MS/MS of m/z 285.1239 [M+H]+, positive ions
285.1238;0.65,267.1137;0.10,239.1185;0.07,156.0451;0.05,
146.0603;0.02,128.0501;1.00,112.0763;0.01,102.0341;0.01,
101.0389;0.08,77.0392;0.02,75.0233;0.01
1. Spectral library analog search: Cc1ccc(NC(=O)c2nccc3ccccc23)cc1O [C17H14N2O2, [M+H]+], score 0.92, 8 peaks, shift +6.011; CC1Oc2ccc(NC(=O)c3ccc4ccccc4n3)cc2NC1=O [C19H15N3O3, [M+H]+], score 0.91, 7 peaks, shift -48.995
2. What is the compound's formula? C16H16N2O3
3. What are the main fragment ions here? 267.1137 C16H15N2O2+; 239.1185 C15H15N2O+; 156.0451 C10H6NO+; 128.0501 C9H6N+
4. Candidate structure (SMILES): O=C(O)C1CCN(C(=O)c2nccc3ccccc23)CC1
5. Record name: 1-(isoquinoline-1-carbonyl)piperidine-4-carboxylic acid
6. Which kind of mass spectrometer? Bruker timsTOF Pro 2
7. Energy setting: 20/40/60 eV combined
8. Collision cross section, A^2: 159.1
